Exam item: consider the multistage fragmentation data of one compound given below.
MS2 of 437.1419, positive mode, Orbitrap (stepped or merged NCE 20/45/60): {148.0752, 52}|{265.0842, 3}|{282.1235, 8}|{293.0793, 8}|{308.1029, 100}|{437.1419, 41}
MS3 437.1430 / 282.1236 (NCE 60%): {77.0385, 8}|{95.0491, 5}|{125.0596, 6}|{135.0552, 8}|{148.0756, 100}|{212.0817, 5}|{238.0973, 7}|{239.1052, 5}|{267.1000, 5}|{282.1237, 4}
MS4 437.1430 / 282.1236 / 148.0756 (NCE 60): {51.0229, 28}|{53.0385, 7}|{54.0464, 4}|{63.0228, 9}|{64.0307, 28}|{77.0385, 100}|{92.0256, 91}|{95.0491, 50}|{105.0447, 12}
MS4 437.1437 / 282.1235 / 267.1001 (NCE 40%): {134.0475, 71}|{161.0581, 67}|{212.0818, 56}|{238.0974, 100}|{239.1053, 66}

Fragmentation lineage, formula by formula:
C23H19F2N4O3+, minus C7H3F2NO gives C16H16N3O2+, minus CH3 gives C15H13N3O2+
ADDUCT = [M+H]+
FORMULA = C23H18F2N4O3
SMILES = COc1ccc(-n2c(C)nc3ccc(NC(=O)Nc4cc(F)ccc4F)cc3c2=O)cc1
